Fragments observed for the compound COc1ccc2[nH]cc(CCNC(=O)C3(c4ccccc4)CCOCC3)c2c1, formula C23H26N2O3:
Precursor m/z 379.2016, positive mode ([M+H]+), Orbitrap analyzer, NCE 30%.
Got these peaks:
strong (>30%): 161.0955 [C11H13O+] 174.0908 [C11H12NO+]
medium (5-30%): 91.0538 [C7H7+] 117.0694 [C9H9+] 131.0851 [C10H11+] 143.0850 [C11H11+]
weak (<5%): 83.0487 [C5H7O+] 105.0694 [C8H9+] 379.2010 [C23H27N2O3+]
